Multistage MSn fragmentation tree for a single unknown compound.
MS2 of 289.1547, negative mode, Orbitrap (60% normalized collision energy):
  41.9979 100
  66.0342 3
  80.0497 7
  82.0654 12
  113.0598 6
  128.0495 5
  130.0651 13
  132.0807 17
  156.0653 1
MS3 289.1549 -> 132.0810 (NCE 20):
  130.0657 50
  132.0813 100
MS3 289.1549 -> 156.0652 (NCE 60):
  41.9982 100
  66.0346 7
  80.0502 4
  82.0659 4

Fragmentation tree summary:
C16H21N2O3- -(C7H11NO3)-> C9H10N-
1. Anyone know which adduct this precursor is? [M-H]-
2. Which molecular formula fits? C16H22N2O3
3. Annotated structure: CCC(C)C(NC(=O)N1CCCc2ccccc21)C(=O)O
